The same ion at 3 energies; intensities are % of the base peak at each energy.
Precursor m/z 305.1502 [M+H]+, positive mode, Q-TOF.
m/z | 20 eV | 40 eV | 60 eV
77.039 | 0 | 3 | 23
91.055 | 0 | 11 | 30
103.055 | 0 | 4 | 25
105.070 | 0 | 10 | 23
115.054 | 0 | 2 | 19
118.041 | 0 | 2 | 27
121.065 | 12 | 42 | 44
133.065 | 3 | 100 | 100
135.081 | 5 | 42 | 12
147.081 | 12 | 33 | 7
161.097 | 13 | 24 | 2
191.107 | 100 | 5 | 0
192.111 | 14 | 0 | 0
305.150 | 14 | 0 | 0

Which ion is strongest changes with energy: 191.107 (C12H15O2+) at the low end, 133.065 (C9H9O+) at the high end.
Fragments: 191.107 C12H15O2+; 161.097 C11H13O+; 147.081 C10H11O+; 135.081 C9H11O+; 133.065 C9H9O+; 121.065 C8H9O+; 118.041 C8H6O+; 115.054 C9H7+
Formula: C16H20N2O4
Smiles: c1(C2(c3nc(COC)no3)CCOCC2)ccc(OC)cc1
